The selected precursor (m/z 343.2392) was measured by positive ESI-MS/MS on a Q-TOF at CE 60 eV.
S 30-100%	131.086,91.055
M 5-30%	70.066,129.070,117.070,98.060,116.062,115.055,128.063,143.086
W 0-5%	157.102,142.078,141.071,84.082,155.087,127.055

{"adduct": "[M+H]+", "formula": "C21H30N2O2", "smiles": "C1CC(CC2CCCc3ccccc32)N(C(=O)NCC2(C)COC2)C1", "name": "N-[(3-methyloxetan-3-yl)methyl]-2-[(1,2,3,4-tetrahydronaphthalen-1-yl)methyl]pyrrolidine-1-carboxamide"}
